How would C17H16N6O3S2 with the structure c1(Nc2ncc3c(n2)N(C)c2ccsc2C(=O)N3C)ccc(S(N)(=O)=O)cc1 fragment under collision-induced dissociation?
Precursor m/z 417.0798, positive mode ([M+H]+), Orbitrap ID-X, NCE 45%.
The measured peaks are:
[119.0852,3], [120.0886,3], [206.0383,3], [220.0540,100], [232.0287,2], [321.0684,3], [336.0918,6], [390.0699,8], [402.0581,3], [417.0808,8]
